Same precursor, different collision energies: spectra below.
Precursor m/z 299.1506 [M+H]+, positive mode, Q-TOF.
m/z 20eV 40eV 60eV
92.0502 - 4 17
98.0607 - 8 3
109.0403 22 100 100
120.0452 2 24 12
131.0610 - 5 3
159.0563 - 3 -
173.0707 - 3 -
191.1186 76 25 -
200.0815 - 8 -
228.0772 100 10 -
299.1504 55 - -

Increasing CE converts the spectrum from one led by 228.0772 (C12H10N3O2+) to one led by 109.0403 (C5H5N2O+).
- Fragment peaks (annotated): 228.0772 C12H10N3O2+; 191.1186 C11H15N2O+; 120.0452 C7H6NO+; 109.0403 C5H5N2O+; 92.0502 C6H6N+
- Which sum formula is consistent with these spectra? C16H18N4O2
- Predicted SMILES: Cc1cc(C(=O)Nc2cccc(C(=O)N3CCCC3)c2)[nH]n1
